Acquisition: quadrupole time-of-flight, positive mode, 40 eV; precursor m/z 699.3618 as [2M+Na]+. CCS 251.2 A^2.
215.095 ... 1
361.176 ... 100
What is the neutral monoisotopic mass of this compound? 338.1855
Candidate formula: C18H22N6O
Precursor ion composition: C36H44N12NaO2+
What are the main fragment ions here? 361.176 C18H22N6NaO+
What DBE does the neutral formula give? 11
